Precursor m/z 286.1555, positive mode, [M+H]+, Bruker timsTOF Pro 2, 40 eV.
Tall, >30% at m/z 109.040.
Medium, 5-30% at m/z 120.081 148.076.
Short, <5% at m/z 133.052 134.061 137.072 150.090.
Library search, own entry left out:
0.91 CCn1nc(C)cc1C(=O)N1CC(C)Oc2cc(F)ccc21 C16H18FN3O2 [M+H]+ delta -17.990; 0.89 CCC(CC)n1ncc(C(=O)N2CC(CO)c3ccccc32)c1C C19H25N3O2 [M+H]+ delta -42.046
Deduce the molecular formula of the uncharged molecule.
C16H19N3O2
Which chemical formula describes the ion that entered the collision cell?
C16H20N3O2+
Q: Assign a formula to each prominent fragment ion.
148.076 C9H10NO+; 120.081 C8H10N+; 109.040 C5H5N2O+
RDBE:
9
Give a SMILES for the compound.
CCn1nc(C)cc1C(=O)N1CCOc2cc(C)ccc21
